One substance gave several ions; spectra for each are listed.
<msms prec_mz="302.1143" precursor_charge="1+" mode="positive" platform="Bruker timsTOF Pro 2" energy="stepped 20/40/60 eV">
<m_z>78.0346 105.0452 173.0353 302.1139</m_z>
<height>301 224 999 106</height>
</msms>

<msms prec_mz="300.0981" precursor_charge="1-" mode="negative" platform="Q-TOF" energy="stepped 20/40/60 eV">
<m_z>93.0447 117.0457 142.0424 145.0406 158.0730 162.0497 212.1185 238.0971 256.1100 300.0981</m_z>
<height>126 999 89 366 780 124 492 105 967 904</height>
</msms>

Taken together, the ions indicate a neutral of 301.1070 from 302.1143 as [M+H]+, 301.1054 from 300.0981 as [M-H]-.
{"formula": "C15H15N3O4", "fragments": "from the [M-H]- precursor, 256.1100 C14H14N3O2-; 212.1185 C13H14N3-; 158.0730 C9H8N3-; 145.0406 C8H5N2O-; 117.0457 C7H5N2-", "smiles": "O=C(O)C1CCCN(C(=O)c2cnc3ccccn3c2=O)C1"}
